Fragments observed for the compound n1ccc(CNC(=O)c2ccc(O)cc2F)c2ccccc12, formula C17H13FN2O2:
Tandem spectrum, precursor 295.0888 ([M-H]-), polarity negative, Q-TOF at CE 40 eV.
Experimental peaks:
{"mz": [91.0191, 105.0221, 110.0171, 111.0252, 146.0243, 275.0837], "intensity": [7, 4, 3, 100, 9, 6], "annotation": ["C6H3O-", "C6H3NO-", "C6H3FO-", "C6H4FO-", "C8H4NO2-", "C17H11N2O2-"]}
CCS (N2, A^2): 173.6
